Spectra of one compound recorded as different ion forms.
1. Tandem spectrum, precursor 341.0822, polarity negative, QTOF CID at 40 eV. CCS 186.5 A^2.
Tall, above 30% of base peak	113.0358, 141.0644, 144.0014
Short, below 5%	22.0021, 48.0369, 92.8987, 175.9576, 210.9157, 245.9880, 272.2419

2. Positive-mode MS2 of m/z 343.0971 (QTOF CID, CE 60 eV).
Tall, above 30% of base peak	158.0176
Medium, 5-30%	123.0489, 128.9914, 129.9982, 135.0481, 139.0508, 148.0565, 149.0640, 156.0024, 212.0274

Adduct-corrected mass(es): 342.0895 from 341.0822 as [M-H]-, 342.0898 from 343.0971 as [M+H]+.
FORMULA: C14H16ClFN4O3
FRAGMENTS: from the [M+H]+ precursor, 158.0176 C7H6ClFN+; 156.0024 C7H4ClFN+; 148.0565 C9H7FN+; 135.0481 C8H6FN+; 128.9914 C6H3ClF+
NAME: 2-({[1-(3-chloro-4-fluorophenyl)-2-oxopyrrolidin-3-yl]carbamoyl}amino)-N-methylacetamide
SMILES: CNC(=O)CNC(=O)NC1CCN(c2ccc(F)c(Cl)c2)C1=O
